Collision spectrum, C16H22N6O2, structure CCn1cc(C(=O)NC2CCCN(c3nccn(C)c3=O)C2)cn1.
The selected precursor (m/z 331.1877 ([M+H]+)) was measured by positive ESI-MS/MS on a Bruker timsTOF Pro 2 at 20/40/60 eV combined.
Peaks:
95.0242	71
111.0556	4
123.0559	85
126.0666	3
138.0669	17
150.0666	3
151.0877	2
163.0839	3
164.0826	21
192.1140	52
206.1298	11
210.1237	3
235.1197	3
331.1884	100
CCS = 180.2
